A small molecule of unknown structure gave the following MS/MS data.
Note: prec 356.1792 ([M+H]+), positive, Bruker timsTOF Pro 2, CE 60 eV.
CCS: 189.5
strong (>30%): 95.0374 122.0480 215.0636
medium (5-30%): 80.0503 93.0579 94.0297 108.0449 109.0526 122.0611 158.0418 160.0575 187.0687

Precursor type [M+H]+; M(neutral) = 356.1792 - 1.0073 = 355.1719 Da.
45 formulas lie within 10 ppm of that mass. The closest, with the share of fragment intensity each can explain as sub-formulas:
C12H21N9O4 +0.8 ppm, 100%
C17H23F2N3O3 +3.3 ppm, 100%
C13H22FN9S +4.6 ppm, 100%
C20H22FN3O2 +6.5 ppm, 100%
C17H23F2N3O3 or C12H21N9O4? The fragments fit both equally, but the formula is C17H23F2N3O3 (+3.3 ppm, RDBE 7).
Assign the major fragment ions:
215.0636 C9H9F2N2O2+, loss of C8H15NO
187.0687 C8H9F2N2O+, loss of C9H15NO2
160.0575 C7H8F2NO+, loss of C10H16N2O2
158.0418 C7H6F2NO+, loss of C10H18N2O2
109.0526 C6H7NO+, loss of C11H17F2N2O2
108.0449 C6H6NO+, loss of C11H18F2N2O2
Result: 2-cyclopropyl-N-{[3-(2,2-difluoroethoxy)pyridin-4-yl]methyl}-2-methylmorpholine-4-carboxamide | C17H23F2N3O3 | CC1(C2CC2)CN(C(=O)NCc2ccncc2OCC(F)F)CCO1
This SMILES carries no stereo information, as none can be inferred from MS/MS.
